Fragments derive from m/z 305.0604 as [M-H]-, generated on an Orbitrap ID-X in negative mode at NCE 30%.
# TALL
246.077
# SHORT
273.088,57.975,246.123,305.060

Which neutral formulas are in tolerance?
C22H10O2 (-1.3 ppm), C7H9ClF2N10 (+2.8 ppm), C15H10N6S (-3.6 ppm), C15H7FN6O (+3.7 ppm), C11H21ClF2OS2 (-4.5 ppm); 39 CHNOPSFCl formulas within 5 ppm
Write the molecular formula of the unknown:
C15H10N6S
Best-matching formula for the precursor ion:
C15H9N6S-
Structural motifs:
nitrile, benzene ring, pyridine, imidazole
Putative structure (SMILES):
c1ccc2nc3c(C#N)c(C)cc(Sc4ncn[nH]4)n3c2c1
